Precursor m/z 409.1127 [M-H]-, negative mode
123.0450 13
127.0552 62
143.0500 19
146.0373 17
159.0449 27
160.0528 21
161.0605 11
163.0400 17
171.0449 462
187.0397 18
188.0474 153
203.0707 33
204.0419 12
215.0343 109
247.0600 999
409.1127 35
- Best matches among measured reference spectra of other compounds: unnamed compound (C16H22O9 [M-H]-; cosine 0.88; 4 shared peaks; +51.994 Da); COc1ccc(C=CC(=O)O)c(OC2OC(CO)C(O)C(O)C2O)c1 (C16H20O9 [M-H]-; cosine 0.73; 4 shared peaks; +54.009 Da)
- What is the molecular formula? C19H22O10
- Write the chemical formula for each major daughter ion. 247.0600 C13H11O5-; 188.0474 C11H8O3-; 171.0449 C11H7O2-
- Degrees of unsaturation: 9
- NP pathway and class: Polyketides > Cyclic polyketides > 2-pyrone derivatives
- Functional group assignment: phenol, alcohol, methoxy, glycoside, benzene ring
- Connectivity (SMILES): COc1cc(-c2c(C)cc(O)cc2OC2OC(CO)C(O)C(O)C2O)oc(=O)c1
- Compound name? Aloenin
- Commonly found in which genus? Aloe
- Instrument: Orbitrap ID-X
- Collision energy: merged NCE 15/20/60
